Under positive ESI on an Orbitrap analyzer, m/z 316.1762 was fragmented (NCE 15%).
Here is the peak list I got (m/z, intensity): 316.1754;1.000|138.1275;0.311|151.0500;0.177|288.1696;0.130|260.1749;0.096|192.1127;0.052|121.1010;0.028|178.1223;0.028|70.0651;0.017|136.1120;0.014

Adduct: [M+H]+
Formula: C16H21N5O2
Fragments: 138.1275 C9H16N+
Smiles: Cc1cn2nnc(C(=O)N3CCCC3C3CCCC3)c2c(=O)[nH]1
